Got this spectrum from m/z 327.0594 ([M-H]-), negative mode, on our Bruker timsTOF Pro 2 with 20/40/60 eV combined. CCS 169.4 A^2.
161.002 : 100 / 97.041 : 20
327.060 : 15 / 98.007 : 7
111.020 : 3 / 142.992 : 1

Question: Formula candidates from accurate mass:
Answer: C12H16N4O3S2 (+0.9 ppm), C18H17O2PS (-6.1 ppm), C10H15F3N4OS2 (+8.3 ppm); 92 CHNOPSFCl formulas within 10 ppm
Question: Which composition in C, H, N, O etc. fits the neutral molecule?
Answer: C12H16N4O3S2
Question: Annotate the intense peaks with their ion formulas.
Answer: 161.002 C4H5N2O3S-, 98.007 C4H4NS-, 97.041 C4H5N2O-
Question: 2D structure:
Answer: Cc1cnc(C(NS(=O)(=O)c2c(N)noc2C)C2CC2)s1
Question: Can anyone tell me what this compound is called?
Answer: 3-amino-N-[cyclopropyl(5-methyl-1,3-thiazol-2-yl)methyl]-5-methyl-1,2-oxazole-4-sulfonamide
